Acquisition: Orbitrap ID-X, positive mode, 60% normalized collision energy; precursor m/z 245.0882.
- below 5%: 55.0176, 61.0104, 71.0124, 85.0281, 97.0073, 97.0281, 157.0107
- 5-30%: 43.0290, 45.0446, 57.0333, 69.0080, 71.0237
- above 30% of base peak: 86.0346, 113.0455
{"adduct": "[M+H]+", "neutral_mass": "244.0808", "fragments": "113.0455 C3H5N4O+, 57.0333 C3H5O+, 55.0176 C3H3O+", "formula": "C8H12N4O5", "rdbe": "5", "class": "Carbohydrates and carbohydrate conjugates", "np_class": "Carbohydrates; Nucleosides", "groups": "alcohol; aniline nitrogen", "name": "5-azacytidine", "smiles": "Nc1ncn(C2OC(CO)C(O)C2O)c(=O)n1"}
